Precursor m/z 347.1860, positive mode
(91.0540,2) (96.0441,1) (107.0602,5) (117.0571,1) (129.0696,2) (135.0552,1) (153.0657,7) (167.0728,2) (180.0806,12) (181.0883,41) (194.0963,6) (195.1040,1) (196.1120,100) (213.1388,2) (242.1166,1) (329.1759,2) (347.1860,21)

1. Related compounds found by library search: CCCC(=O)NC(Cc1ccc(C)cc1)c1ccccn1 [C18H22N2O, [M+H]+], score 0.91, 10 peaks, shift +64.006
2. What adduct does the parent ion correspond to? [M+H]+
3. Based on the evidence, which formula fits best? C21H22N4O
4. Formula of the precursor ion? C21H23N4O+
5. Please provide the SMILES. Cc1ccc(CC(NC(=O)c2n[nH]c3c2CCC3)c2ccccn2)cc1
6. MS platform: Orbitrap ID-X
7. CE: merged NCE 20/30/60
